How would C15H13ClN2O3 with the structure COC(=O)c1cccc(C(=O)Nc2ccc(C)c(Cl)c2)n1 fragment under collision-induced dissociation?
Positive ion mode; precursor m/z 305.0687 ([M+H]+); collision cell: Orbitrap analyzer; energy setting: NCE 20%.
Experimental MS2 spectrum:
Dominant (> 30 %)	182.0444 287.0584 305.0690
Intermediate (5–30 %)	140.0338 245.0477 273.0427
